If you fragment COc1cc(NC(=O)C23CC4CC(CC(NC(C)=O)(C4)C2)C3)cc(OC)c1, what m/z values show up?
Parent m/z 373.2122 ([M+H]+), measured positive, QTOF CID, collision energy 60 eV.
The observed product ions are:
150.129 100
94.066 71
93.071 57
105.071 51
133.102 30
91.055 30
154.087 25
77.039 20
Collision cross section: 197.3
